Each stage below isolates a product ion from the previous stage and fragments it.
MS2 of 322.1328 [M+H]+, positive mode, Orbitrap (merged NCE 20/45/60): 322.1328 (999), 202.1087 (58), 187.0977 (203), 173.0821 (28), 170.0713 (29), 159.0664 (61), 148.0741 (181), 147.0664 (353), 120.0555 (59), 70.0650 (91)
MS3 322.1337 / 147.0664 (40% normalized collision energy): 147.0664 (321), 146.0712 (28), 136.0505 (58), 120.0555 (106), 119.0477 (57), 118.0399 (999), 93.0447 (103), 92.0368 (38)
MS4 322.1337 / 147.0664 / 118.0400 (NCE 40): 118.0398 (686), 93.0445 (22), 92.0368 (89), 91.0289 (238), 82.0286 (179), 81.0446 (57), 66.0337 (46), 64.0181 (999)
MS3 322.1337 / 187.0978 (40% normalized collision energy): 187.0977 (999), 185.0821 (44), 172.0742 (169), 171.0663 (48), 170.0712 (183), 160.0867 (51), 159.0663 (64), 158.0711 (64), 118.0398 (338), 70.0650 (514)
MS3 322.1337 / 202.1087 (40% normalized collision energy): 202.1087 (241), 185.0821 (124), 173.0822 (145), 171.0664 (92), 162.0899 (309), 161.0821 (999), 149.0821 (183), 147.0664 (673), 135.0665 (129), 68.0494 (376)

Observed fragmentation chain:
C14H20N5O2S+, minus C7H13NO2S gives C7H7N4+, minus CH3N gives C6H4N3+
C14H20N5O2S+, minus C4H9NO2S gives C10H11N4+
C14H20N5O2S+, minus C4H8O2S gives C10H12N5+
Question: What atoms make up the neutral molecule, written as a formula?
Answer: C14H19N5O2S
Question: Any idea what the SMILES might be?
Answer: CN(C1CCN(c2ncnc3[nH]ccc23)C1)S(=O)(=O)C1CC1
